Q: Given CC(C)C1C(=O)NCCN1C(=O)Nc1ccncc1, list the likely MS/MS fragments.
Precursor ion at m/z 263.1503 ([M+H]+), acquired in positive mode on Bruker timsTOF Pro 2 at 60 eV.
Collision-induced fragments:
78.0344 -- 6; 87.0560 -- 3; 93.0451 -- 10; 95.0608 -- 12; 96.0449 -- 2; 121.0401 -- 100
